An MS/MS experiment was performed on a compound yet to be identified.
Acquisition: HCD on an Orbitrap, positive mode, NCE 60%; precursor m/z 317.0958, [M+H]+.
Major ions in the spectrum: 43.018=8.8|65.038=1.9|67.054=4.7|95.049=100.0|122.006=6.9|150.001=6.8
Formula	C16H16N2O3S
Groups	amide, furan, thiophene
Smiles	Cc1ccc(CN(C)C(=O)c2c(-c3cccs3)noc2C)o1
